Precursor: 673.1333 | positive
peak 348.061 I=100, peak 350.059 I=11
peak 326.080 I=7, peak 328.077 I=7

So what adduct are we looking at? [2M+Na]+
What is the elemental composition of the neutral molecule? C15H16ClNO5
Instrument: Bruker timsTOF Pro 2
Which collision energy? stepped 20/40/60 eV
CCS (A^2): 231.3
